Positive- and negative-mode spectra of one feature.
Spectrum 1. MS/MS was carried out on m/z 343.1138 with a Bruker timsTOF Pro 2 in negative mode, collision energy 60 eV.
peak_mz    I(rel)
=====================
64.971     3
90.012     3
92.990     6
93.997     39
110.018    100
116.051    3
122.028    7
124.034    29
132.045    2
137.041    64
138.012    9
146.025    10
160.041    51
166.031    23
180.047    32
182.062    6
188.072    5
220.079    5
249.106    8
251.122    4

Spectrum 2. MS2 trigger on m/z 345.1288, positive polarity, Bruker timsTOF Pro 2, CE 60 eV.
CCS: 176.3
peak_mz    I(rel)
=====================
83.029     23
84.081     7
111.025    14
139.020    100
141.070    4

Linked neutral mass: 344.1211 from 343.1138 as [M-H]-, 344.1215 from 345.1288 as [M+H]+
What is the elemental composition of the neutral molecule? C15H21FN2O4S. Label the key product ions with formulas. from the [M-H]- precursor, 180.047 C9H7FNO2-, 160.041 C9H6NO2-, 124.034 C7H5FO-, 110.018 C6H3FO-, 93.997 CH4NO2S-. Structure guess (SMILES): CCS(=O)(=O)N(C)C1CCN(C(=O)c2ccc(O)cc2F)CC1.
